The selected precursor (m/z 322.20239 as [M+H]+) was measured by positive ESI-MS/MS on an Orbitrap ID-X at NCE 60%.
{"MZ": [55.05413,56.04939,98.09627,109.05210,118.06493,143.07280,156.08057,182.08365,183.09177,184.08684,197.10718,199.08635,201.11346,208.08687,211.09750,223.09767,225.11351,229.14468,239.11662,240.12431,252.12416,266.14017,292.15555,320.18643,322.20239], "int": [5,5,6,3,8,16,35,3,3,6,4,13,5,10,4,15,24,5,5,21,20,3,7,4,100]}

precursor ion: C19H24N5+
formula: C19H23N5
rdbe: 11
smiles: Cc1nnc(N2CCC(C)CC2)c2nn(-c3ccccc3)c(C)c12
